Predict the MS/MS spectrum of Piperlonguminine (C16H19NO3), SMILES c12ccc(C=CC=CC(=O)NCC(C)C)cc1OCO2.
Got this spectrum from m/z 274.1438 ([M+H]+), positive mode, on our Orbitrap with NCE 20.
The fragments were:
57.0698[2] / 135.0441[48] / 145.0647[3] / 173.0599[5] / 175.0755[4] / 201.0547[95] /
206.1175[2] / 274.1442[100]
